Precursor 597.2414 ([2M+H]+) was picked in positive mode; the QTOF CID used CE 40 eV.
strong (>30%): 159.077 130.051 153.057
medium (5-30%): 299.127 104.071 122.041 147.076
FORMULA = C13H18N2O6
SMILES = COC(=O)c1cc(CNC(=O)N(C)CCC(=O)O)oc1C
